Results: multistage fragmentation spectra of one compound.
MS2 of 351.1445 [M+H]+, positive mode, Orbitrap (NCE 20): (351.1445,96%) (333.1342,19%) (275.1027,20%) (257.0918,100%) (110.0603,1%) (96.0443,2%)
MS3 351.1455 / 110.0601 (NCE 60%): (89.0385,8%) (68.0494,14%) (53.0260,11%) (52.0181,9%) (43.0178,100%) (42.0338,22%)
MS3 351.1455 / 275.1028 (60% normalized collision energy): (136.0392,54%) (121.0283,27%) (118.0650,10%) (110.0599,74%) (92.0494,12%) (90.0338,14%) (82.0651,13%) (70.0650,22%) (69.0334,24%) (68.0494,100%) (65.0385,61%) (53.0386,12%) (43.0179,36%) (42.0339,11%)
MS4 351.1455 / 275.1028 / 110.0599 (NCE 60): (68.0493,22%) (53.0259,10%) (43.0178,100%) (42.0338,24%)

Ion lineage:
C19H19N4O3+, minus C13H11N3O2 gives C6H8NO+
1. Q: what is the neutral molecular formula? C19H18N4O3
2. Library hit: 3-[2-(3,5-dimethyl-1,2-oxazol-4-yl)acetamido]-N-(pyridin-2-yl)benzamide
3. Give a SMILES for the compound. Cc1noc(C)c1CC(=O)Nc1cccc(C(=O)Nc2ccccn2)c1
